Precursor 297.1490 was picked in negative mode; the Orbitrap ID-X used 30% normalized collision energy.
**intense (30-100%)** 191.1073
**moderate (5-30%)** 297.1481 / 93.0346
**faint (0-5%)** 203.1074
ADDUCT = [M-H]-
FORMULA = C19H22O3
CLASS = Linear diarylheptanoids
NP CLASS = Shikimates and Phenylpropanoids / Diarylheptanoids
SMILES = O=C(CCCCc1ccc(O)cc1)CCc1ccc(O)cc1
NAME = Acerogenin G
REPORTED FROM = Parthenocissus tricuspidata, Curcuma kwangsiensis, Acer maximowiczianum
